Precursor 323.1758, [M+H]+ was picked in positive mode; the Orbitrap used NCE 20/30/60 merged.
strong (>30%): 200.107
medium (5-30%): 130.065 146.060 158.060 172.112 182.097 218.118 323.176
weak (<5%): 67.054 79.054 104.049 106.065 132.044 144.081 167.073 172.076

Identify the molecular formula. C20H22N2O2. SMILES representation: COc1ccccc1NC(=O)c1ccccc1N=C1CCCCC1.
